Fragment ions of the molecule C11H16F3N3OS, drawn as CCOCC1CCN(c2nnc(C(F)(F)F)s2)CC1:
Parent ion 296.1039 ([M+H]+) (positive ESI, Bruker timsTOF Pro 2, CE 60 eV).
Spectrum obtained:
strong (>30%): 152.9733 [C3F3N2S+] 182.0001 [C4H3F3N3S+]
medium (5-30%): 68.9950 [CF3+] 71.9905 77.0387 [C6H5+] 79.0543 [C6H7+] 81.0701 [C6H9+] 96.0056 107.9715 118.0216 123.0165 196.0153 [C5H5F3N3S+]
